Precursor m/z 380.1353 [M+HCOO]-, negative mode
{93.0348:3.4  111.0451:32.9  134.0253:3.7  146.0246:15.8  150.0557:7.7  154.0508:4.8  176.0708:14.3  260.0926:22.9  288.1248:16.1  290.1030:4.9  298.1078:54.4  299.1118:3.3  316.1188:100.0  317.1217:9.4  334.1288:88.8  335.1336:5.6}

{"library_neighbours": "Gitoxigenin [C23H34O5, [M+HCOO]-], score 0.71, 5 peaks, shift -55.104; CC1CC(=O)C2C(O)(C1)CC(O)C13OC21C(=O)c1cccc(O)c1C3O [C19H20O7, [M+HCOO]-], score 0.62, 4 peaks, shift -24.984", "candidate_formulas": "C17H21NO6 (+0.6 ppm), C13H18ClN9 (-0.8 ppm), C15H23F2NO3S (+1.3 ppm), C18H25NOS2 (-2.0 ppm), C12H22ClF4N3O (-4.9 ppm); 49 CHNOPSFCl formulas within 10 ppm", "formula": "C17H21NO6", "smiles": "COc1ccc2c(c1)OCCC2NC(=O)C1=CC(O)C(O)C(O)C1", "instrument": "Bruker timsTOF Pro 2", "collision_energy": "20/40/60 eV combined", "ccs": "190.0"}
